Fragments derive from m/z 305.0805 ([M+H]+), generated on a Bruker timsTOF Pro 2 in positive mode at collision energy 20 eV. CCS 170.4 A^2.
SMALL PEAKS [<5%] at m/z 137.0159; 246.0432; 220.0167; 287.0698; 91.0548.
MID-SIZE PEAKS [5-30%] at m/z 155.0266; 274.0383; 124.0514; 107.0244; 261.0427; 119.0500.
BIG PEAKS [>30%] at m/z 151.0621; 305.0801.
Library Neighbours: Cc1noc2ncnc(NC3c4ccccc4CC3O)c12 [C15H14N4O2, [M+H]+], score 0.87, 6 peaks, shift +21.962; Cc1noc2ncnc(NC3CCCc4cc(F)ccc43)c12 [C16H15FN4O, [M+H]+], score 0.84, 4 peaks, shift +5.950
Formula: C14H13ClN4O2
Smiles: Cc1noc2ncnc(NC(CO)c3cccc(Cl)c3)c12
